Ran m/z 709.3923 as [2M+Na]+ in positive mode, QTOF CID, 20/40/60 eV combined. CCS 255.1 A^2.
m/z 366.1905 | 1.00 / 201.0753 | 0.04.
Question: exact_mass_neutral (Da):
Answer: 343.2008
Question: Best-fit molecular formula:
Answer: C18H25N5O2
Question: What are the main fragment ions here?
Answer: 366.1905 C18H25N5NaO2+, 201.0753 C8H10N4NaO+
Question: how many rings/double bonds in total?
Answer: 9
Question: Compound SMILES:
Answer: COc1cccc(CC(C)NC(=O)NC2CCCn3nc(C)nc32)c1
